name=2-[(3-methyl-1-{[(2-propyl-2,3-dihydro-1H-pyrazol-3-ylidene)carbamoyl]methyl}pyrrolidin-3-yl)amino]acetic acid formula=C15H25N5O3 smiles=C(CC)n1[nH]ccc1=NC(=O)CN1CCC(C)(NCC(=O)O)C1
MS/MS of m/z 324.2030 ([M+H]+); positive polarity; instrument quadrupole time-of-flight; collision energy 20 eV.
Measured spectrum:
**s [above 30% of base peak]** 244.0757; 249.1716 [C13H21N4O+]; 324.2041 [C15H26N5O3+]
**m [5-30%]** 96.0808 [C6H10N+]
**w [below 5%]** 171.1135 [C8H15N2O2+]
Ion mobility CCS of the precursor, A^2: 180.5
